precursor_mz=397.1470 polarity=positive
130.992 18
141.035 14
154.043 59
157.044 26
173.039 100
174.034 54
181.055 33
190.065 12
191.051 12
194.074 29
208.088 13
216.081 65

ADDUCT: [M+H]+
CANDIDATE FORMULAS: C14H23F6N2O2P (-1.0 ppm), C18H25ClN4O2S (+2.6 ppm), C14H29N4O3PS2 (-5.4 ppm); 151 CHNOPSFCl formulas within 10 ppm
FORMULA: C18H25ClN4O2S
FRAGMENTS: 194.074 C9H12N3S+, 181.055 C7H9N4S+, 157.044 C6H9N2OS+, 154.043 C8H9ClN+, 130.992 C3H3N2O2S+
GROUPS: aniline nitrogen, sulfonamide, benzene ring, piperazine, imidazole, aryl chloride
SMILES: CC(C)n1cnc(S(=O)(=O)N2CCN(c3ccc(Cl)cc3)CC2(C)C)c1
NAME: 4-(4-chlorophenyl)-2,2-dimethyl-1-{[1-(propan-2-yl)-1H-imidazol-4-yl]sulfonyl}piperazine
INSTRUMENT: Bruker timsTOF Pro 2
COLLISION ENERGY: 40 eV
CCS: 192.4
